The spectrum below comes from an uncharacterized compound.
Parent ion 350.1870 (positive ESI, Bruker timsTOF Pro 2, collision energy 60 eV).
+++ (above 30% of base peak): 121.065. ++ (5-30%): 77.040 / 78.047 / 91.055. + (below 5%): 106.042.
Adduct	[M+H]+
Fragments	121.065 C8H9O+, 91.055 C7H7+, 77.040 C6H5+
Formula	C21H23N3O2
Groups	methoxy, tertiary amine, benzene ring, pyridine, pyrimidine
Smiles	C=CCN(Cc1ccc(OC)cc1)Cc1cc(=O)n2cc(C)ccc2n1
